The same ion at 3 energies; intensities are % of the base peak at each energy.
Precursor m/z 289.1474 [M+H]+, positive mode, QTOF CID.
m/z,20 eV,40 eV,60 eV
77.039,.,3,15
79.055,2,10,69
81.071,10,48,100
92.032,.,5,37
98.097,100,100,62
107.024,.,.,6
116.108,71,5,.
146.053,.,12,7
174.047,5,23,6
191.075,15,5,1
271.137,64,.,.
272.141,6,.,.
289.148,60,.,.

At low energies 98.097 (C6H12N+) dominates the spectrum; 81.071 (C6H9+) does so at high energies.
{"fragments": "271.137 C12H17F2N4O+, 191.075 C6H9F2N4O+, 174.047 C6H6F2N3O+, 146.053 C5H6F2N3+, 116.108 C6H14NO+, 98.097 C6H12N+, 81.071 C6H9+", "formula": "C12H18F2N4O2", "smiles": "O=C(Nc1cnn(CC(F)F)c1)NC1CCCCC1O", "name": "3-[1-(2,2-difluoroethyl)-1H-pyrazol-4-yl]-1-[(1S,2S)-2-hydroxycyclohexyl]urea"}
